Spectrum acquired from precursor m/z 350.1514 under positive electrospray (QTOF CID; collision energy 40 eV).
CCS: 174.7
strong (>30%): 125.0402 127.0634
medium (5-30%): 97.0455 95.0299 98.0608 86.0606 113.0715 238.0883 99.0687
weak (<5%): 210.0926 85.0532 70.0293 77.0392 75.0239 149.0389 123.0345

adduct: [M+H]+
formula: C17H20FN3O4
smiles: C1COCC(c2nnc(C(C)C)o2)N1C(=O)COc1ccc(F)cc1
